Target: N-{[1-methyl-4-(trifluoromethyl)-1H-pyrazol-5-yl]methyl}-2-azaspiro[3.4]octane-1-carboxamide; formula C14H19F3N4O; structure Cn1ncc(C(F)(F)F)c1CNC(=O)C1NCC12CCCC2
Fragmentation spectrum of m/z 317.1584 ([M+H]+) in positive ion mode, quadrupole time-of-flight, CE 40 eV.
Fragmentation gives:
77.039 91
79.055 206
81.070 61
82.066 24
93.070 37
95.072 20
95.086 96
108.081 22
109.065 156
110.097 999
140.062 57
163.048 178
